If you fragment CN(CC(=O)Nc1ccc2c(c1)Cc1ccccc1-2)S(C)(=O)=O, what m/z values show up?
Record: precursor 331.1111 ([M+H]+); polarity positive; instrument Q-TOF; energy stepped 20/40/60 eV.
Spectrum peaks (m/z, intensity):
mz 154.0691 | rel 100
mz 122.0274 | rel 75
mz 87.0265 | rel 9
mz 331.1116 | rel 8
mz 165.0548 | rel 6
mz 194.0970 | rel 6
mz 114.0373 | rel 4
mz 124.0236 | rel 3
CCS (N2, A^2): 180.7
